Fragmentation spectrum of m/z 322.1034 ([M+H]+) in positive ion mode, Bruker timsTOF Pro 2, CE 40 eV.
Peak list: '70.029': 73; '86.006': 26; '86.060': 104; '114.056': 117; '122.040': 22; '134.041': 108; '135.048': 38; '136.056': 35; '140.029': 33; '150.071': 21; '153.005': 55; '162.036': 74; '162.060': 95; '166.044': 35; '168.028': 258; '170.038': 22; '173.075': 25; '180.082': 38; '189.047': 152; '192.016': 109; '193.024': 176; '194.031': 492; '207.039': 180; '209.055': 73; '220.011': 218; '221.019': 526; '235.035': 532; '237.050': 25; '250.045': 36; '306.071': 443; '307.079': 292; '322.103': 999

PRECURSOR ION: C15H17FN3O2S+
FRAGMENTS: 307.079 C14H14FN3O2S+; 306.071 C14H13FN3O2S+; 235.035 C11H8FN2OS+; 221.019 C10H6FN2OS+; 207.039 C10H8FN2S+; 194.031 C9H7FN2S+; 193.024 C9H6FN2S+; 189.047 C10H6FN2O+
FORMULA: C15H16FN3O2S
RDBE: 9
SMILES: CSc1ncc(C(=O)N2CCOCC2)n1-c1ccc(F)cc1
